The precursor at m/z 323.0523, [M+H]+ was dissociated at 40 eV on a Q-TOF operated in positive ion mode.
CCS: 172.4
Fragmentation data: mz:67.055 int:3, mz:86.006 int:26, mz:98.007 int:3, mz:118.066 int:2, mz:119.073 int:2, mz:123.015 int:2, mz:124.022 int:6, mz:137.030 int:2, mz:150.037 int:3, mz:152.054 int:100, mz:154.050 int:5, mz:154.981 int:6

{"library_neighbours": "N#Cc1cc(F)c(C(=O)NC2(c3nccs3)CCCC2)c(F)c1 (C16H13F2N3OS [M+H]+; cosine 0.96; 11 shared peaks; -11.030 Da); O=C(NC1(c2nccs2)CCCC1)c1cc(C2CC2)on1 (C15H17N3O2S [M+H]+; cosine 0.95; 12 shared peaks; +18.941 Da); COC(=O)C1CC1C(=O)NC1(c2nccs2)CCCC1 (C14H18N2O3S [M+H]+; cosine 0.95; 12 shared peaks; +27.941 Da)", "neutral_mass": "322.0446", "candidate_formulas": "C14H14N2O3S2 (+1.4 ppm), C13H19ClO3S2 (-4.3 ppm), C9H14F4N2O2S2 (+5.4 ppm); 97 CHNOPSFCl formulas within 10 ppm", "formula": "C14H14N2O3S2", "name": "5-{[1-(1,3-thiazol-2-yl)cyclopentyl]carbamoyl}thiophene-2-carboxylic acid", "smiles": "O=C(O)c1ccc(C(=O)NC2(c3nccs3)CCCC2)s1"}
